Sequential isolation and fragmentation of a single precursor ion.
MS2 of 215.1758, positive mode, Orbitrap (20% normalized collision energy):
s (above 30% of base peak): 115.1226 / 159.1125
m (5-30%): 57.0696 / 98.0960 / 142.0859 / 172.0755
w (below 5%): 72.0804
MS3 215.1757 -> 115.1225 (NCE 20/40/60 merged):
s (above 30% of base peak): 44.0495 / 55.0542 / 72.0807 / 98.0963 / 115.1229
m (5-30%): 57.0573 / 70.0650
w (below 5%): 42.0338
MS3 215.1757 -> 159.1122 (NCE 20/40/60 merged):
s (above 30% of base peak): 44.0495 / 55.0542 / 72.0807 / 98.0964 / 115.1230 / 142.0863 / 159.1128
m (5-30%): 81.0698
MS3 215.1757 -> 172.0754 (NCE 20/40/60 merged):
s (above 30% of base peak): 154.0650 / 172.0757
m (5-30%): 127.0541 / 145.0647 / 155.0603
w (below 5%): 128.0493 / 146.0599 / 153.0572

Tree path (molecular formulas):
C11H23N2O2+ -(C5H8O2)-> C6H15N2+
C11H23N2O2+ -(C4H8)-> C7H15N2O2+
C11H23N2O2+ -(H13NO)-> C11H10NO+
Precursor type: [M+H]+. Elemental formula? C11H22N2O2. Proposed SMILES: C1CNC(C)(C)CN1C(=O)OC(C)(C)C.
